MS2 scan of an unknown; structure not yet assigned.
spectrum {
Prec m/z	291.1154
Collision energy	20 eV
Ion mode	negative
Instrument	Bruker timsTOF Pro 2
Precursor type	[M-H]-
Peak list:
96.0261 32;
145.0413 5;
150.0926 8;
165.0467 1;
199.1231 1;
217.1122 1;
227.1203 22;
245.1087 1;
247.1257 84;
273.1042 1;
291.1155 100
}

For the [M-H]- case the neutral comes to 291.1154 + 1.0073 = 292.1227 Da.
Q: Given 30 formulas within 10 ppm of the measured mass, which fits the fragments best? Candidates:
C7H19ClF2N6O2 +0.2 ppm, 99%
C15H17FN2O3 +1.2 ppm, 100%
C15H20N2O2S -6.4 ppm, 99%
C15H17FN2O3 explains m/z 245.1087 as C14H14FN2O-, a fragment for which C15H20N2O2S has no subformula.
Assigned: C15H17FN2O3; ppm error +1.2; rings + double bonds 8.
Here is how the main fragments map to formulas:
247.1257 C14H16FN2O-, loss of carbon dioxide (CO2)
150.0926 C9H12NO-, loss of C6H4FNO2
145.0413 C8H5N2O-, loss of C7H11FO2
96.0261 C5H3FN-, loss of C10H13NO3
Substructures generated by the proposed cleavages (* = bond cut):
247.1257 *C1CC2CCCCC2N1C(=O)c1cncc(F)c1
96.0261 *c1cncc(F)c1
Match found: C15H17FN2O3 / O=C(O)C1CC2CCCCC2N1C(=O)c1cncc(F)c1
